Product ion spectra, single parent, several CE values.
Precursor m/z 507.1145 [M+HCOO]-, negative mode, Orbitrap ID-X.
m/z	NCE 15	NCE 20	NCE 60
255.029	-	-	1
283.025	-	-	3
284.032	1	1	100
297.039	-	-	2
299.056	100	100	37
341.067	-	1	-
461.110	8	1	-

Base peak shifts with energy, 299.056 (C16H11O6-) first, then 284.032 (C15H8O6-) at the top of the ramp.
{"fragments": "299.056 C16H11O6-, 284.032 C15H8O6-", "formula": "C22H22O11", "np_class": "Shikimates and Phenylpropanoids; Flavonoids; Flavones", "smiles": "COc1ccc(-c2cc(=O)c3c(O)cc(OC4OC(CO)C(O)C(O)C4O)cc3o2)cc1O"}
